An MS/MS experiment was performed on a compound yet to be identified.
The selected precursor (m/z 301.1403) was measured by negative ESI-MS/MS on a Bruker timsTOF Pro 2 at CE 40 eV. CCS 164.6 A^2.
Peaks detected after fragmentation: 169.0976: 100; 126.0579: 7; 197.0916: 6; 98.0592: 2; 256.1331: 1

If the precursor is [M+HCOO]-, then M = 301.1403 - 44.9982 = 256.1421 Da.
Within 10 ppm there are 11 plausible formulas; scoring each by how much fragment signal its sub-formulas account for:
C12H20N2O4 -0.8 ppm, 100%
C13H21FN2S +4.5 ppm, 95%
C13H16N6 -6.0 ppm, 100%
C8H16N8O2 +9.7 ppm, 99%
C12H20N2O4 and C13H16N6 explain the fragments about equally well. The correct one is C12H20N2O4 (-0.8 ppm, RDBE 4).
Fragment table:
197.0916 C9H13N2O3-, loss of C4H8O3
169.0976 C8H13N2O2-, loss of C5H8O4
126.0579 C6H8NO2-, loss of C7H13NO4
Fragment-to-structure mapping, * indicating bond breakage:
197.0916 *C(=O)N1CC2COCCC2(C(N)=O)C1
169.0976 *N1CC2COCCC2(C(N)=O)C1
126.0579 *C1COCCC1(*)C(N)=O
Compound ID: (3aR,7aR)-2-(2-hydroxy-2-methylpropanoyl)-octahydropyrano[3,4-c]pyrrole-7a-carboxamide; molecular formula C12H20N2O4; SMILES C12COCCC1(C(N)=O)CN(C(=O)C(C)(C)O)C2
